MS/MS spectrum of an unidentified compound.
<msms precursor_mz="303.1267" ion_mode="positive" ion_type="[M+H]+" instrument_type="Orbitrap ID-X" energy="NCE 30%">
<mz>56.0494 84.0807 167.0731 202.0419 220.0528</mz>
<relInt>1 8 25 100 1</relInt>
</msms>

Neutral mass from [M+H]+: 303.1267 - 1.0073 = 302.1194 Da.
Accurate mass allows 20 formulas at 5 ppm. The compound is C17H19ClN2O (+2.8 ppm, 9 rings plus double bonds).
Assign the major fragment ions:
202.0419 C12H9ClN+, loss of C5H11NO
167.0731 C12H9N+, loss of C5H11ClNO
84.0807 C5H10N+, loss of C12H10ClNO; tetrahydropyridinium (piperidine type)
For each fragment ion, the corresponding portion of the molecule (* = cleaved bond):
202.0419 *C(c1ccc(Cl)cc1)c1ccccn1
167.0731 *c1ccc(C(*)c2ccccn2)cc1
84.0807 *C1CCNCC1
Pretty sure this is C(OC1CCNCC1)(c1ccc(Cl)cc1)c1ccccn1 - formula checks out as C17H19ClN2O.
